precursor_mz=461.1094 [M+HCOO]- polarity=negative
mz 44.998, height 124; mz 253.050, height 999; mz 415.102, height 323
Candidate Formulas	C21H20O9 (+1.1 ppm), C13H23F6N2O2PS (-2.4 ppm), C21H19F2N2O3P (+2.6 ppm), C16H20F4O8 (+4.2 ppm); 122 CHNOPSFCl formulas within 5 ppm
Formula	C21H20O9
Neutral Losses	CH2O2 (formic acid from the adduct) to 415.102
Class	Isoflavonoids / Isoflavonoid O-glycosides
Np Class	Shikimates and Phenylpropanoids / Isoflavonoids
Name	Daidzin
Smiles	O=c1c(-c2ccc(O)cc2)coc2cc(OC3OC(CO)C(O)C(O)C3O)ccc12
Reported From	Glycine max, Pueraria montana, Trifolium pratense, Pueraria tuberosa and 25 more
Instrument	Orbitrap ID-X
Collision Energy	NCE 20
